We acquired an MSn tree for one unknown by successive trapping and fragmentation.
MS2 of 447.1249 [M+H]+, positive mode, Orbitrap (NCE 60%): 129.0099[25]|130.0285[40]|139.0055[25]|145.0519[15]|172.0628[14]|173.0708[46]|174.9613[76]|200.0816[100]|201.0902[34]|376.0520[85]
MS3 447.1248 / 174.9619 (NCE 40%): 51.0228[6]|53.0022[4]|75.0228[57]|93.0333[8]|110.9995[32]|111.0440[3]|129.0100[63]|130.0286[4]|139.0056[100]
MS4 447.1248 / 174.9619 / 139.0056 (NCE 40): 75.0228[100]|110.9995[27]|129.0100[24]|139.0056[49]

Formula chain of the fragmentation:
C21H24ClN4O3S+, minus C15H20N4O gives C6H4ClO2S+
Formula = C21H23ClN4O3S
Smiles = O=c1c2ccccc2c(CNS(=O)(=O)c2cccc(Cl)c2)nn1CCN1CCCC1
